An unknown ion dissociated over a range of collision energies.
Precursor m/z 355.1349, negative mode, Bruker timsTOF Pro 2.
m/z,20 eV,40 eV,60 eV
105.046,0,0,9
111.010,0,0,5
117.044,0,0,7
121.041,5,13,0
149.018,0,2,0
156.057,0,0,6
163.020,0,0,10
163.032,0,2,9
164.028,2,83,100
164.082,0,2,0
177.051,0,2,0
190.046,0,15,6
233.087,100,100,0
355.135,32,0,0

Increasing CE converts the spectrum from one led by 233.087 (C11H13N4S-) to one led by 164.028 (C7H6N3S-).
Adduct: [M-H]-
Formula: C17H20N6OS
Smiles: Cc1cc2c(N3CCN(C(=O)CCc4c[nH]cn4)CC3)ncnc2s1
